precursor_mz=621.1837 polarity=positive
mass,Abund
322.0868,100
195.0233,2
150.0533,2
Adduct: [2M+Na]+
Formula: C14H15F2NO4
Precursor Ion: C28H30F4N2NaO8+
Groups: carboxylic acid; amide; benzene ring; morpholine; aryl fluoride
Smiles: O=C(O)CC1COCCN1C(=O)Cc1c(F)cccc1F
Name: 2-{4-[2-(2,6-difluorophenyl)acetyl]morpholin-3-yl}acetic acid
Instrument: Bruker timsTOF Pro 2
Collision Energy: 40 eV
Ccs: 225.9
